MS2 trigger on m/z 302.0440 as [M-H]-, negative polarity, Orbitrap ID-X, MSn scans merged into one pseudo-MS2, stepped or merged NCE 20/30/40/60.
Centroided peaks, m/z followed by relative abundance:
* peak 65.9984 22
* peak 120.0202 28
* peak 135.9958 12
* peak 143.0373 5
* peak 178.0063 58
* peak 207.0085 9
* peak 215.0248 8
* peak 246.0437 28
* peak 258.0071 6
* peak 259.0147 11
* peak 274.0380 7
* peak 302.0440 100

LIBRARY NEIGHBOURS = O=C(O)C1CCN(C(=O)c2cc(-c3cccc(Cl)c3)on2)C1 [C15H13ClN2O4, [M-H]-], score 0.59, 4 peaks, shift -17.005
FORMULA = C13H10ClN5O2
GROUPS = ketone, benzene ring, pyrimidine, aryl chloride
SMILES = Cn1nnc2c(=O)n(CC(=O)c3ccc(Cl)cc3)cnc21
